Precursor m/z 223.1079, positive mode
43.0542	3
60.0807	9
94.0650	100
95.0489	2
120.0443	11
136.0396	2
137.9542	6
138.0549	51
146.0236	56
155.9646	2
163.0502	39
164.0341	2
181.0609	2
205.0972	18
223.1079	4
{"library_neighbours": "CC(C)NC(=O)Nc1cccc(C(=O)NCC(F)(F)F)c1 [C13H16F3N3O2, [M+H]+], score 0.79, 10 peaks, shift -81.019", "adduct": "[M+H]+", "neutral_mass": "222.1004", "candidate_formulas": "C11H14N2O3 (+0.8 ppm), C9H16F2N2S (+1.8 ppm), C6H15ClN6O (+4.7 ppm); 4 CHNOPSFCl formulas within 5 ppm", "formula": "C11H14N2O3", "fragments": "205.0972 C11H13N2O2+, 163.0502 C8H7N2O2+, 146.0236 C8H4NO2+, 138.0549 C7H8NO2+, 94.0650 C6H8N+", "neutral_losses": "H2O (water) to 205.0972", "name": "3-{[(propan-2-yl)carbamoyl]amino}benzoic acid", "smiles": "CC(C)NC(=O)Nc1cccc(C(=O)O)c1", "instrument": "Orbitrap ID-X", "collision_energy": "30% (normalized)"}
